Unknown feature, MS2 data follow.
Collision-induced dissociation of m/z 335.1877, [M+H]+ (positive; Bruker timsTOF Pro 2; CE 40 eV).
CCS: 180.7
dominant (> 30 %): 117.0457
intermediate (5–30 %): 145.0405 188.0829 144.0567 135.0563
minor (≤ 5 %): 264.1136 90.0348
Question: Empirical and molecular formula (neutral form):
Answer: C20H22N4O
Question: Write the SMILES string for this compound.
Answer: CCC1CN(c2ccccc2)CCN1C(=O)c1ccc2cc[nH]c2n1
